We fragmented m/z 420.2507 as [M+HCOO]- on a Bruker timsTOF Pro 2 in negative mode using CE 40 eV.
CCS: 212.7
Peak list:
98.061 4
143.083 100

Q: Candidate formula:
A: C21H33N3O3
Q: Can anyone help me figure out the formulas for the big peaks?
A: 143.083 C6H11N2O2-, 98.061 C5H8NO-
Q: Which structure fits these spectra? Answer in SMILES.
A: Cc1cc(C(C)(C)C)cc(C)c1CCNC(=O)N1CCC(O)(C(N)=O)CC1
